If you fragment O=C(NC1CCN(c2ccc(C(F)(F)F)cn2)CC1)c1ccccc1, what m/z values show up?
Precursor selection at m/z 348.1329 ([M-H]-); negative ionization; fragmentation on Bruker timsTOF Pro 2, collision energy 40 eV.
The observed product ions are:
MODERATE, 5-30% | 77.0395,120.0468,133.0656,146.0609,214.0587,348.1320
MAJOR, above 30% of base peak | 119.0504,161.0342,174.0928
CCS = 185.8
